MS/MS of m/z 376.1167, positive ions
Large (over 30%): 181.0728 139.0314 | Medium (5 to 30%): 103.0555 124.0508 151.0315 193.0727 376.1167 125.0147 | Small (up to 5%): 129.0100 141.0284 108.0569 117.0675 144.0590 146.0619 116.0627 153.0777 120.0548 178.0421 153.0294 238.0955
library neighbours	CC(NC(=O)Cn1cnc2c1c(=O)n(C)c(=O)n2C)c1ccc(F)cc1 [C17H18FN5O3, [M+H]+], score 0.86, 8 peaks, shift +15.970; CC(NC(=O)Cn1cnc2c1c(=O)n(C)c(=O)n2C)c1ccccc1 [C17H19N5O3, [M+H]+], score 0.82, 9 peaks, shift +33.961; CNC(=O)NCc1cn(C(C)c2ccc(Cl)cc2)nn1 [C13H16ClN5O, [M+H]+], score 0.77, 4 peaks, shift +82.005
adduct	[M+H]+
neutral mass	375.1098
formula	C17H18ClN5O3
fragments	193.0727 C8H9N4O2+; 181.0728 C7H9N4O2+; 139.0314 C8H8Cl+; 125.0147 C7H6Cl+; 103.0555 C8H7+
diagnostic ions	125.0147 = chlorobenzyl
smiles	CC(NC(=O)Cn1cnc2c1c(=O)n(C)c(=O)n2C)c1cccc(Cl)c1
instrument	Bruker timsTOF Pro 2
collision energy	40 eV
ccs	179.0
